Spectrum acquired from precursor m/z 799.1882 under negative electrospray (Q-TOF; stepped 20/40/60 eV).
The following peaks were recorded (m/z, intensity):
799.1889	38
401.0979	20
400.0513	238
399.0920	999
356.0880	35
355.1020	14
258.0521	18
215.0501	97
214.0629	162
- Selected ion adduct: [2M-H]-
- Top-ranked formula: C19H14F2N4O4
- Compound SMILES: O=C(Nc1ccc(-c2noc(=O)[nH]2)cc1)C1CC(=O)N(c2ccc(F)cc2F)C1
